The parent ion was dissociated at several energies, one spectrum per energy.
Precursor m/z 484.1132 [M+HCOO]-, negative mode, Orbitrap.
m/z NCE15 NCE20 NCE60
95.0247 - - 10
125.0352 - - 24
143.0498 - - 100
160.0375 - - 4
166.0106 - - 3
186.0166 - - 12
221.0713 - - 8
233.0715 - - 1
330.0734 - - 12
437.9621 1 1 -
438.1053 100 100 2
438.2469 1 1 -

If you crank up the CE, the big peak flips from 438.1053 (C23H15F3N3O3-) to 143.0498 (C10H7O-).
Question: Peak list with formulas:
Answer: 438.1053 C23H15F3N3O3-, 143.0498 C10H7O-, 125.0352 C5H5N2O2-
Question: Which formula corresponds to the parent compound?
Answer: C23H16F3N3O3
Question: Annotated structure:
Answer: O=C(Nc1cccc(C(F)(F)F)c1)c1cccc2cc(Oc3cc(CO)ncn3)ccc12
